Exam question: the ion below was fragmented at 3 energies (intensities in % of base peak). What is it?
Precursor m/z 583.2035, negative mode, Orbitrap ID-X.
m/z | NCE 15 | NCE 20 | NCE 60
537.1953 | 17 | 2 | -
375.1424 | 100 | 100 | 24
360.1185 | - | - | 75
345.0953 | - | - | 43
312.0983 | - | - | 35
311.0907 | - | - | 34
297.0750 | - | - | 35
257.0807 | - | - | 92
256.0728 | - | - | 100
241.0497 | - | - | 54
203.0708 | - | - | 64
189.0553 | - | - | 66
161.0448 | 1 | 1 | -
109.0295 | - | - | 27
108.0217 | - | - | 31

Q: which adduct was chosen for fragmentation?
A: [M+HCOO]-
Q: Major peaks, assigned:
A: 537.1953 C26H33O12-; 345.0953 C18H17O7-; 312.0983 C18H16O5-; 311.0907 C18H15O5-; 297.0750 C17H13O5-; 257.0807 C15H13O4-; 256.0728 C15H12O4-; 203.0708 C12H11O3-
Q: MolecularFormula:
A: C26H34O12
Q: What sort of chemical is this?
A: Lignan glycosides
Q: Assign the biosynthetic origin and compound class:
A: Shikimates and Phenylpropanoids > Lignans
Q: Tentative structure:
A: COc1cc2c(cc1O)C(c1ccc(OC3OC(CO)C(O)C(O)C3O)c(OC)c1)C(CO)C(O)(CO)C2
Q: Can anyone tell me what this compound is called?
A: (+)-Cycloolivil glucoside
